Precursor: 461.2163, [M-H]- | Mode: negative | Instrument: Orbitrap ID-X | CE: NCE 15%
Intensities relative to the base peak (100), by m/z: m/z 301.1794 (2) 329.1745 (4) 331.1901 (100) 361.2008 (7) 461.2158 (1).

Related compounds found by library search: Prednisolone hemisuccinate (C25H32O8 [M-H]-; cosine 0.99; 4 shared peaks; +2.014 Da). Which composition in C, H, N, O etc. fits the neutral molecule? C25H34O8. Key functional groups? carboxylic acid, ester, ketone, alcohol, steroid-type tetracycle. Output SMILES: OC1CC2(C)C(CCC2(O)C(=O)COC(=O)CCC(=O)O)C2CCC3=CC(=O)CCC3(C)C12. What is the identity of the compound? hydrocortisone hemisuccinate.
